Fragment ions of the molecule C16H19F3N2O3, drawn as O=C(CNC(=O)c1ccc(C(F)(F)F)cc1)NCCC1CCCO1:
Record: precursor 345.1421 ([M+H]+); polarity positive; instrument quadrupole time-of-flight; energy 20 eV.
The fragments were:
       m/e     height
   81.0701          4
   99.0807          4
  116.1075        100
  173.0216          8
  202.0479          8
  230.0427         13
  327.1317          4
  345.1425         16
CCS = 184.2
